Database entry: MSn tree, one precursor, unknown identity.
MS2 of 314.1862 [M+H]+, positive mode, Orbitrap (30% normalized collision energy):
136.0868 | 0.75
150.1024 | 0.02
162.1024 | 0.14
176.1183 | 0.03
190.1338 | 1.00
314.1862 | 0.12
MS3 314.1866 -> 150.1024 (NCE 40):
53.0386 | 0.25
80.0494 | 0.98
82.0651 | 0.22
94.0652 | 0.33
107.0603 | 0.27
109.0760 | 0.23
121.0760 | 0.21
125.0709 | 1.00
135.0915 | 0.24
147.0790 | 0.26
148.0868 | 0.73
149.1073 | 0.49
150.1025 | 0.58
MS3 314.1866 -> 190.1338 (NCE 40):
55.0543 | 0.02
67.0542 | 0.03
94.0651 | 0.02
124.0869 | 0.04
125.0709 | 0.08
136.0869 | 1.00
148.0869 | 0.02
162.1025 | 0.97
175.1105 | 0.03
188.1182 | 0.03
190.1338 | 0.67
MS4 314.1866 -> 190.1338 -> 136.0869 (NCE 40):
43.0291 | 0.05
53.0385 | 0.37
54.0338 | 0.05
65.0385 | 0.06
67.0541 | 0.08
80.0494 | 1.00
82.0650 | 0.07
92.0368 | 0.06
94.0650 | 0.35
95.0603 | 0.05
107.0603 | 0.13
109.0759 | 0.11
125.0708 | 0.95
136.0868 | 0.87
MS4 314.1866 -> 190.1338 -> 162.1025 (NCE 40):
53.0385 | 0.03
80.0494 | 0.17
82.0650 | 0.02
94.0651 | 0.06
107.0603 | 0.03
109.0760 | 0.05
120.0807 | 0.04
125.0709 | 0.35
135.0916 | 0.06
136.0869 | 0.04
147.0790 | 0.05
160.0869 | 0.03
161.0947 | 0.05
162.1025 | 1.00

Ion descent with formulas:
C18H24N3O2+ -(C10H12O2)-> C8H12N3+
C18H24N3O2+ -(C7H8O2)-> C11H16N3+ -(C4H6)-> C7H10N3+
C18H24N3O2+ -(C7H8O2)-> C11H16N3+ -(C2H4)-> C9H12N3+
formula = C18H23N3O2
name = 2-[4-(4-methoxyphenoxy)piperidin-1-yl]-4,5-dimethylpyrimidine
smiles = C1CC(Oc2ccc(OC)cc2)CCN1c1ncc(C)c(C)n1
